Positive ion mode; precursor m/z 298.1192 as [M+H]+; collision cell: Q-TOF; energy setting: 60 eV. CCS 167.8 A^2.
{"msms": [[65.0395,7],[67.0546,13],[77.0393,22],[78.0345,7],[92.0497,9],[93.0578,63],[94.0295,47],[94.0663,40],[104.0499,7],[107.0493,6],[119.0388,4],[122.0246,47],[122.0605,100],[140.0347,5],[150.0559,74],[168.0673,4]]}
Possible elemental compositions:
C16H15N3O3 (+2.0 ppm), C14H12FN7 (-6.4 ppm), C12H21ClFNO4 (-8.0 ppm); 32 CHNOPSFCl formulas within 10 ppm
Write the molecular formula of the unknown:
C16H15N3O3
Top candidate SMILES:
COc1ccccc1-c1noc(-c2coc(C3CCC3)n2)n1
